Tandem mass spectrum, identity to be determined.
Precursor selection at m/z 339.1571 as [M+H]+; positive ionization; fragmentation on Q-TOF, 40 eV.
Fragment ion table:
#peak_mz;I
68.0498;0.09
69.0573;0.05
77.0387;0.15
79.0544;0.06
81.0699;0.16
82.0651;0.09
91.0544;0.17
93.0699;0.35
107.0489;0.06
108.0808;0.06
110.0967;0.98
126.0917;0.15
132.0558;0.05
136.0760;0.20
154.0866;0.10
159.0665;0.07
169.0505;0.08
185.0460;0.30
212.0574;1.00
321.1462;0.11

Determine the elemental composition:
C17H18N6O2
Structure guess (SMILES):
N#Cc1cccnc1-n1cc(NC(=O)N2CCC3CCC(O)C32)cn1
